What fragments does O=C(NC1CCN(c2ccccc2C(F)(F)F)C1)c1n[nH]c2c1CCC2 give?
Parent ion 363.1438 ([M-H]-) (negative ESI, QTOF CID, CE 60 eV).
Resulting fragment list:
105.047 / 503; 107.062 / 999; 109.040 / 316; 116.065 / 23; 132.059 / 187; 146.043 / 377; 160.038 / 217; 184.040 / 257; 290.021 / 21; 342.086 / 22
Ion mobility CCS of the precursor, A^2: 196.5
